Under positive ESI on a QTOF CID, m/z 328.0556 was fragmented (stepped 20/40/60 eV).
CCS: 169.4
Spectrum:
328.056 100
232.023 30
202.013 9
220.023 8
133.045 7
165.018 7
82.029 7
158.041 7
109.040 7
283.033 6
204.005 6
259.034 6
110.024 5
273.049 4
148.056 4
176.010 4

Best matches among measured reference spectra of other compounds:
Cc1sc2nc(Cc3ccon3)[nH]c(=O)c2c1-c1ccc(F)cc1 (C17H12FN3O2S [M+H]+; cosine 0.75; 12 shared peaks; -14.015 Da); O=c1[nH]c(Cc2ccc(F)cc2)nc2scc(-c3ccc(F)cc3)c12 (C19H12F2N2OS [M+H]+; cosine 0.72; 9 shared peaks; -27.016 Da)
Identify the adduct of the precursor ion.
[M+H]+
Formulas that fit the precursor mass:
C16H10FN3O2S (+1.7 ppm), C15H12ClF2NO3 (+2.9 ppm), C8H17ClF3N3OS2 (+9.0 ppm); 87 CHNOPSFCl formulas within 10 ppm
Empirical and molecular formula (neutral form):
C16H10FN3O2S
Canonical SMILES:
O=c1[nH]c(Cc2ccon2)nc2scc(-c3ccc(F)cc3)c12
So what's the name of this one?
5-(4-fluorophenyl)-2-[(1,2-oxazol-3-yl)methyl]-3H,4H-thieno[2,3-d]pyrimidin-4-one
